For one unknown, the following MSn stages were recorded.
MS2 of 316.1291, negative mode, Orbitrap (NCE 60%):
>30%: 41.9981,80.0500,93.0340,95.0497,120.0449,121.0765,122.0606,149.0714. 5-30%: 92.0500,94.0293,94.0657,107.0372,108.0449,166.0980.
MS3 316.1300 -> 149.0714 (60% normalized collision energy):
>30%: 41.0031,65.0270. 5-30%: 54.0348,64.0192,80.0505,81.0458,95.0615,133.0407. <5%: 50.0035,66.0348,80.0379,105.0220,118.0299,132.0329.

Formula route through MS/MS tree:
C16H18N3O4- -(C8H9NO3)-> C8H9N2O-
Question: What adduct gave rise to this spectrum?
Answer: [M-H]-
Question: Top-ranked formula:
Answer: C16H19N3O4
Question: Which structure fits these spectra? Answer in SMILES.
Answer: Cc1nn(C)cc1CCC(=O)N1CCc2occc2C1C(=O)O
